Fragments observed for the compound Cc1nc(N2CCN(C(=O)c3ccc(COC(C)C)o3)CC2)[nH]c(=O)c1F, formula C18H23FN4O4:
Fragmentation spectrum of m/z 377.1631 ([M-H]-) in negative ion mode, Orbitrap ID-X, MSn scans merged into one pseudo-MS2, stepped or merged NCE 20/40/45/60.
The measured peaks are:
m/z:194.0726 RelativeIntensity:100, m/z:67.0299 RelativeIntensity:84, m/z:168.0571 RelativeIntensity:59, m/z:377.1613 RelativeIntensity:33, m/z:41.9981 RelativeIntensity:18, m/z:93.0455 RelativeIntensity:10, m/z:110.9997 RelativeIntensity:9, m/z:40.0190 RelativeIntensity:7
